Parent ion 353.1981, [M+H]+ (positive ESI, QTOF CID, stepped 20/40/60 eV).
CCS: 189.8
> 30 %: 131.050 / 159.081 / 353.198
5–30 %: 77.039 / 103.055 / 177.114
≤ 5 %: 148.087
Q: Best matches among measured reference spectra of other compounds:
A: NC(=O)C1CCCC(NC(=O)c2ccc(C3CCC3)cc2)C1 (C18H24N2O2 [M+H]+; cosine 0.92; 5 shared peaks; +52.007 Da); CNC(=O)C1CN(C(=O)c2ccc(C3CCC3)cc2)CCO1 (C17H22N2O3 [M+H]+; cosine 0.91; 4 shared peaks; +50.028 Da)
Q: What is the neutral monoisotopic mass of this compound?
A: 352.1899
Q: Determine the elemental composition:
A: C20H24N4O2
Q: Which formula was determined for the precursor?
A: C20H25N4O2+
Q: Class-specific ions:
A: 77.039 = phenyl
Q: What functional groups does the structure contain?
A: amide, benzene ring, piperidine, pyrazole
Q: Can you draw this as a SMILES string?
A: NC(=O)c1c[nH]nc1C1CCCN(C(=O)c2ccc(C3CCC3)cc2)C1
